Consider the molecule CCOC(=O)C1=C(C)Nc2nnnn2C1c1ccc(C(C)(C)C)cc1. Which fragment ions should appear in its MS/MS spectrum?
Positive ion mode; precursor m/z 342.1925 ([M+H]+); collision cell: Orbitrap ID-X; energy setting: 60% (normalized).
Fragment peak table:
57.0698:100[C4H9+] 115.0541:21[C9H7+] 142.0651:24 170.0599:23 170.1091:31 171.1169:29 184.0871:25[C11H10N3+] 211.1119:27[C15H15O+]
